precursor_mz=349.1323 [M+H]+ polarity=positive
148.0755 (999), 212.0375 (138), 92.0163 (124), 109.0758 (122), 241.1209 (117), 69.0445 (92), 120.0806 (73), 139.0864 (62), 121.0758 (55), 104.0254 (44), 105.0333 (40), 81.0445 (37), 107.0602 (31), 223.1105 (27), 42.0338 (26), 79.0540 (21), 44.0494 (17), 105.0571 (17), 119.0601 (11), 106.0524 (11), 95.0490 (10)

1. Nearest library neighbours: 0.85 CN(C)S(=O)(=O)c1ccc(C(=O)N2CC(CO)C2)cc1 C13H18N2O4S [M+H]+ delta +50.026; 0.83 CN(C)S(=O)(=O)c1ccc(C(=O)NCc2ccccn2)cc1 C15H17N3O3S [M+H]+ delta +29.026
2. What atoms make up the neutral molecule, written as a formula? C16H20N4O3S
3. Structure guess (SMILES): O=C(c1ccc(S(=O)(=O)N(C)C)cc1)N1CC(Cn2ccnc2)C1
4. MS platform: Orbitrap ID-X
5. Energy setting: NCE 60%
